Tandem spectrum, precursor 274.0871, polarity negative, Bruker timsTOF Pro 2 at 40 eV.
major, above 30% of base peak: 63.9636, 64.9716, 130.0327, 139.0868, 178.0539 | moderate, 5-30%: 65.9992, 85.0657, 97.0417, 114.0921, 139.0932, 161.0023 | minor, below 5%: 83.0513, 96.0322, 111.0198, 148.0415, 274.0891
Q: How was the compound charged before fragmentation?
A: [M-H]-
Q: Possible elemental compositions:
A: C10H14F5NO2 (-0.3 ppm), C8H11F2N7O2 (+0.5 ppm), C10H17N3O4S (+1.5 ppm), C8H14FN7OS (-7.6 ppm), C10H17F4NOS (-8.4 ppm); 33 CHNOPSFCl formulas within 10 ppm
Q: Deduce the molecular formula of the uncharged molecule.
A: C10H17N3O4S
Q: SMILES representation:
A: CCC1(CNS(=O)(=O)c2c(N)noc2C)COC1
